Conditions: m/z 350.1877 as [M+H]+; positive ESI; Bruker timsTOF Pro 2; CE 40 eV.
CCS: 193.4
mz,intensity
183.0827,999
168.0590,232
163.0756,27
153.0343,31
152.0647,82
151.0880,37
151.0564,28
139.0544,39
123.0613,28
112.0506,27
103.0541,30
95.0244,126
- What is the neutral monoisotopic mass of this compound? 349.1802
- Which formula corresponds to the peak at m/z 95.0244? C4H3N2O+
- Which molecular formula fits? C18H24FN3O3
- Which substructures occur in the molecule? amide; methoxy; benzene ring; pyrazole; aryl fluoride
- Please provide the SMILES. COc1cc(F)c(C(C)NC(=O)c2cnn(C(C)(C)C)c2)cc1OC
